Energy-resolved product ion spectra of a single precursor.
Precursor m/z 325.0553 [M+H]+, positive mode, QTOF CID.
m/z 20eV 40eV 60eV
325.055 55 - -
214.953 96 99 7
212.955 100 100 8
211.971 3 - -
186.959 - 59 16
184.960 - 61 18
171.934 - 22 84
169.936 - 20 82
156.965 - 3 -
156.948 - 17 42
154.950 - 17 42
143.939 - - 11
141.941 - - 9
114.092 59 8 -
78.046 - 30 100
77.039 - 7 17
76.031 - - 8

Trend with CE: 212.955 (C8H6BrO2+) dominant early, 78.046 (C6H6+) dominant late.
Question: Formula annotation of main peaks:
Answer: 212.955 C8H6BrO2+; 184.960 C7H6BrO+; 169.936 C6H3BrO+; 154.950 C6H4Br+; 114.092 C6H12NO+; 78.046 C6H6+; 77.039 C6H5+
Question: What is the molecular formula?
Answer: C14H17BrN2O2
Question: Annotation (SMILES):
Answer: COc1ccc(Br)c(C(=O)NCC(C)(C)CC#N)c1
Question: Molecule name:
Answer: 2-bromo-N-(3-cyano-2,2-dimethylpropyl)-5-methoxybenzamide
